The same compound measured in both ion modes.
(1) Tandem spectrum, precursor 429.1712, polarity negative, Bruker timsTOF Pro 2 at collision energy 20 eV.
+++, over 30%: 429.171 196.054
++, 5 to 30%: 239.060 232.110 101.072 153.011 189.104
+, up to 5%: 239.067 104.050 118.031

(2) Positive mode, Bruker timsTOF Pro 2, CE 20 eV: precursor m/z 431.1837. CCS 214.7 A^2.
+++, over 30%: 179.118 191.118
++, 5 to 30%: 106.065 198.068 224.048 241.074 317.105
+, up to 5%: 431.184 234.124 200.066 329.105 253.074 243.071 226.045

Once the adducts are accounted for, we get 430.1785 from 429.1712 as [M-H]-, 430.1764 from 431.1837 as [M+H]+.
FORMULA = C22H27ClN4O3
FRAGMENTS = from the [M-H]- precursor, 239.060 C11H12ClN2O2-; 196.054 C10H11ClNO-; 153.011 C8H6ClO-; 104.050 C7H6N-; 101.072 C4H9N2O-
SMILES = CC(C)NC(=O)Nc1ccc(CNC(=O)N2CCOC(c3ccccc3Cl)C2)cc1
